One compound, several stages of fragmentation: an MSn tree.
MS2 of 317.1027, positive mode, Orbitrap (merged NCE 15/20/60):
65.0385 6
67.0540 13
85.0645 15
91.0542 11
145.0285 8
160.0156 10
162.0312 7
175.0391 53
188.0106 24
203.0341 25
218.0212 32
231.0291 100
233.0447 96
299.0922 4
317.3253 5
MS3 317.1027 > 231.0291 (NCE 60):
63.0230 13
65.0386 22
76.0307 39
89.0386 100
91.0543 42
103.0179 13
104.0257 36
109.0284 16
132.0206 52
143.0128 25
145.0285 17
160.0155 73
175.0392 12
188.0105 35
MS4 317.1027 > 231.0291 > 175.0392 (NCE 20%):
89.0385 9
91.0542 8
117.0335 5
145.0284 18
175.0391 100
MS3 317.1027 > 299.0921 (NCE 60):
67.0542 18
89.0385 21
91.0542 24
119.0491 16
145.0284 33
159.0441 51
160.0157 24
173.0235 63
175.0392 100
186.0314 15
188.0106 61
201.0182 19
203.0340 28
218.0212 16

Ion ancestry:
C17H17O6+ -(C5H10O)-> C12H7O5+ -(C2O2)-> C10H7O3+
C17H17O6+ -(H2O)-> C17H15O5+
{"adduct": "[M+H]+", "formula": "C17H16O6", "smiles": "COc1c2ccoc2c(OCC2OC2(C)C)c2oc(=O)ccc12", "name": "Byakangelicol", "main_family": "Apiaceae"}
